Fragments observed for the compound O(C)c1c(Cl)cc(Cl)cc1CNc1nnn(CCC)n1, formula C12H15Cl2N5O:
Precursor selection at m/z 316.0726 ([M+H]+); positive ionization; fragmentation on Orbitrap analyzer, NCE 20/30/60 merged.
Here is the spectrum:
small peaks, <5% | 126.0228 [C7H7Cl+],124.0072 [C7H5Cl+]
mid-size peaks, 5-30% | 316.0724 [C12H16Cl2N5O+],160.9917 [C7H7Cl2+],125.0151 [C7H6Cl+],122.9994 [C7H4Cl+]
big peaks, >30% | 188.9866 [C8H7Cl2O+],158.9761 [C7H5Cl2+]
